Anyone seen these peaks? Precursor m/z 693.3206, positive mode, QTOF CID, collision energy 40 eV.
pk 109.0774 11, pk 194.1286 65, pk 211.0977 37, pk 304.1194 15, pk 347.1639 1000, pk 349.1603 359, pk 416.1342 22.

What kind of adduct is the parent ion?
[2M+H]+
Which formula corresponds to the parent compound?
C18H23ClN4O
Formula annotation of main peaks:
347.1639 C18H24ClN4O+, 194.1286 C10H16N3O+
RDB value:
9
SMILES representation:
Cc1n[nH]c(C)c1CC(=O)N1CCCN(c2ccccc2Cl)CC1
